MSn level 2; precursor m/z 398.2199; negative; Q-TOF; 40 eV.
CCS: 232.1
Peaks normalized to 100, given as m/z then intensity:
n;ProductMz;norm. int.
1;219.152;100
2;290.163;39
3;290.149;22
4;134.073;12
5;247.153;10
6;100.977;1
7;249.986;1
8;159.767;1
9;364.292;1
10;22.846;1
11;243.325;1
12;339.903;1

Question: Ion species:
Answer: [M-H]-
Question: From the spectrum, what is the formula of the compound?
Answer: C21H29N5O3
Question: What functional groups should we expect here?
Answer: amide, carbamate, benzene ring, piperidine
Question: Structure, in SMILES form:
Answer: CC(C)(C)C(=O)N1CCC(c2n[nH]c(CNC(=O)OCc3ccccc3)n2)CC1
